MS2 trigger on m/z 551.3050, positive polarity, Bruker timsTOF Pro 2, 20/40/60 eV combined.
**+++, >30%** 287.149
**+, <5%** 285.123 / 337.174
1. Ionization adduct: [2M+Na]+
2. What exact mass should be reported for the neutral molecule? 264.1586
3. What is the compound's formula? C13H20N4O2
